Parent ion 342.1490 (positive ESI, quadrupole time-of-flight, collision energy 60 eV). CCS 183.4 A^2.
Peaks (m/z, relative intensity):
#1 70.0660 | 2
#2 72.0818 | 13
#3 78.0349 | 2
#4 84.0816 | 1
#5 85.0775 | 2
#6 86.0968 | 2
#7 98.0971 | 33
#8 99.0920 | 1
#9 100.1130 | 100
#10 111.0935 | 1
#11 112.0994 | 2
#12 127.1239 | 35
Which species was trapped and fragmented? [M+H]+. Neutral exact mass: 341.1409. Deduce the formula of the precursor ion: C15H24N3O4S+. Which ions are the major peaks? 127.1239 C7H15N2+, 100.1130 C6H14N+, 98.0971 C6H12N+, 72.0818 C4H10N+. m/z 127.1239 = C7H15N2+. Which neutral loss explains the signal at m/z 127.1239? C8H9NO4S. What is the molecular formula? C15H23N3O4S. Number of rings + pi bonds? 6. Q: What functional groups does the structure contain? ester; methoxy; tertiary amine; sulfonamide; pyridine; piperazine. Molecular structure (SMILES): CCN1C(C)CN(S(=O)(=O)c2ccc(C(=O)OC)nc2)CC1C.
